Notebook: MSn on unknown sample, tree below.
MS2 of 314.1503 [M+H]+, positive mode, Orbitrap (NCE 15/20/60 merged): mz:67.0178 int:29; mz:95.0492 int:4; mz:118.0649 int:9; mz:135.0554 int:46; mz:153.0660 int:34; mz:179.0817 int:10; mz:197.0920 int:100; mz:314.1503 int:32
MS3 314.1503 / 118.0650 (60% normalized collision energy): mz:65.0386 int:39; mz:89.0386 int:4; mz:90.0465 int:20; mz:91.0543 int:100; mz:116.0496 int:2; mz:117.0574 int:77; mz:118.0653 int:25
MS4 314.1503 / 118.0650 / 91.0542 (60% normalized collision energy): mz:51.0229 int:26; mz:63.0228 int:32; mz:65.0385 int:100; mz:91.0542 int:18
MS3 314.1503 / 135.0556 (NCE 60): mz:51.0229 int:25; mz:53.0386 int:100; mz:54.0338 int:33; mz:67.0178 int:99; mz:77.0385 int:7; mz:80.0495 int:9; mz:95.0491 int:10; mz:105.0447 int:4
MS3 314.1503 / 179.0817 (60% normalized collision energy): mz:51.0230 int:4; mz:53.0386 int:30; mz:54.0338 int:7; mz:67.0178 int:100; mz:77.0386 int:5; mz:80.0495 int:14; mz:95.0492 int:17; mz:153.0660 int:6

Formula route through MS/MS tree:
C17H20N3O3+, minus C9H12N2O3 gives C8H8N+, minus CHN gives C7H7+
C17H20N3O3+, minus C10H13NO2 gives C7H7N2O+
C17H20N3O3+, minus C8H9NO gives C9H11N2O2+
MolecularFormula: C17H19N3O3. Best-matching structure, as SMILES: CC1Cc2c(C(=O)N3Cc4ccccc4CO3)n[nH]c2C(C)O1.
